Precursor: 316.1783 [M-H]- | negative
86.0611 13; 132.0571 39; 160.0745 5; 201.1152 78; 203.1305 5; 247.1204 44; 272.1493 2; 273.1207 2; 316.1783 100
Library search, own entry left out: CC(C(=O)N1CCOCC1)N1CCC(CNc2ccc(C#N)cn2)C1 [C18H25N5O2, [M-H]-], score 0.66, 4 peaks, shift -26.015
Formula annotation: C16H23N5O2
Annotated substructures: amide; pyridine; morpholine; pyrazole
Elucidated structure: CC(C)C(Nc1ccnc2c1cnn2C)C(=O)N1CCOCC1
Compound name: 3-methyl-2-({1-methyl-1H-pyrazolo[3,4-b]pyridin-4-yl}amino)-1-(morpholin-4-yl)butan-1-one
Which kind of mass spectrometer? Bruker timsTOF Pro 2
Energy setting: stepped 20/40/60 eV
Collision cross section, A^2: 175.0
